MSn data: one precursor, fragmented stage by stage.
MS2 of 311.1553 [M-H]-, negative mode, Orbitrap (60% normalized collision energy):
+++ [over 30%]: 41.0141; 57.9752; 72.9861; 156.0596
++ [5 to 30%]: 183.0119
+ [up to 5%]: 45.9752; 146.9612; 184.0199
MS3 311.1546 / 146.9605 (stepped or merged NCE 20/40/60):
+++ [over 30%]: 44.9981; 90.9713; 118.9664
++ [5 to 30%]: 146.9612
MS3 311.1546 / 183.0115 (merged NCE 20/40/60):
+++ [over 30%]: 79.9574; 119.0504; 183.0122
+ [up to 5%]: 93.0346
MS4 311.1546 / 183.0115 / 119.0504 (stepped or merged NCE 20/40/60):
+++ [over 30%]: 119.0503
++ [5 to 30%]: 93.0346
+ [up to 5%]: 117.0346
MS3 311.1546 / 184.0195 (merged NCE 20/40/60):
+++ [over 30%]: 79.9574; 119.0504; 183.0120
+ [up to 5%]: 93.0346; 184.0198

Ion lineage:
C14H23N4O2S-, minus C8H18N gives C6H5N3O2S-
Best-fit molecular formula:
C14H24N4O2S
Structure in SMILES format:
CC1(C)CC(NC(=O)Nc2nnc(C(C)(C)C)s2)CCO1
